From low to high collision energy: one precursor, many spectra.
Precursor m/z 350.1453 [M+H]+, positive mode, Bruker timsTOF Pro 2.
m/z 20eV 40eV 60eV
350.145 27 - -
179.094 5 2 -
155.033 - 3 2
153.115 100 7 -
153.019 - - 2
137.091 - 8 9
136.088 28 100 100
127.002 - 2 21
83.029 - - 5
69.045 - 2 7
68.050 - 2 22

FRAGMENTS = 127.002 C6H4FS+; 68.050 C4H6N+
FORMULA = C16H20FN5OS
SMILES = Cc1nc2n(n1)CCCC2NC(=O)NCCSc1ccccc1F
